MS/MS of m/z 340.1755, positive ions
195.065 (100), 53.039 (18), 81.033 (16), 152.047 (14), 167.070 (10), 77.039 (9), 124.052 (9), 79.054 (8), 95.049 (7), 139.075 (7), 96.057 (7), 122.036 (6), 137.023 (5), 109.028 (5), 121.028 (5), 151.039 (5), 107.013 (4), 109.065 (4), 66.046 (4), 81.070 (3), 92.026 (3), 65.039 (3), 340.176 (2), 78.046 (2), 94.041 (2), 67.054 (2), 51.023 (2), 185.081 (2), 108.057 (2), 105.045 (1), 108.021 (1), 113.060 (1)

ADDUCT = [M+H]+
FORMULA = C17H25NO6
SMILES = COC(=O)C(CC(C)C)NC(=O)c1cc(OC)c(OC)c(OC)c1
INSTRUMENT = Orbitrap ID-X, MSn scans merged into one pseudo-MS2
COLLISION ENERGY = stepped or merged NCE 15/20/40/60
